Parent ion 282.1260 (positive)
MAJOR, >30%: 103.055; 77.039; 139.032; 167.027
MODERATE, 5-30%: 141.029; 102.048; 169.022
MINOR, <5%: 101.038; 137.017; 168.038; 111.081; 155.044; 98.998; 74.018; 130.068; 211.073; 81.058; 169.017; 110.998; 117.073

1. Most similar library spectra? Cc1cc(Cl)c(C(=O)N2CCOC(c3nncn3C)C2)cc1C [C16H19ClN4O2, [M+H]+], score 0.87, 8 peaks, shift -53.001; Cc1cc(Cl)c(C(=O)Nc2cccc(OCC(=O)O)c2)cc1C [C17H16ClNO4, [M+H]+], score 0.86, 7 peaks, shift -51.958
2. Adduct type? [M+H]+
3. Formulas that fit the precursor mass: C8H20ClN7S (-0.8 ppm), C15H20ClNO2 (+1.7 ppm), C16H15N3O2 (+8.2 ppm), C10H17F6NO (-9.6 ppm); 22 CHNOPSFCl formulas within 10 ppm
4. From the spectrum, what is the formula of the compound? C15H20ClNO2
5. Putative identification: 2-[1-(2-chloro-4,5-dimethylbenzoyl)pyrrolidin-3-yl]ethan-1-ol
6. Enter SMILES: Cc1cc(Cl)c(C(=O)N2CCC(CCO)C2)cc1C
7. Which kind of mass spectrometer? Bruker timsTOF Pro 2
8. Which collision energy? 60 eV
9. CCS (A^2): 164.8
